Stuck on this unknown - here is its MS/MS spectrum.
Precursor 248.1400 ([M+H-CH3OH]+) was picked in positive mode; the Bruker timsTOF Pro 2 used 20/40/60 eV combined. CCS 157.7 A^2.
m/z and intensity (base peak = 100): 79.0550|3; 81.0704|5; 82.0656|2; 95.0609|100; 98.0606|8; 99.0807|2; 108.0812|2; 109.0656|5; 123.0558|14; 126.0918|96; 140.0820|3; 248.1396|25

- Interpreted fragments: 126.0918 C7H12NO+, 123.0558 C6H7N2O+, 109.0656 C7H9O+, 98.0606 C5H8NO+, 95.0609 C5H7N2+, 81.0704 C6H9+
- Going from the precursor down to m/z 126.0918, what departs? C6H6N2O
- Composition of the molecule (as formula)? C14H21N3O3
- Equivalents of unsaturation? 6
- Annotation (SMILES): COC(C(=O)NC1CCOC1C1CC1)c1cnn(C)c1
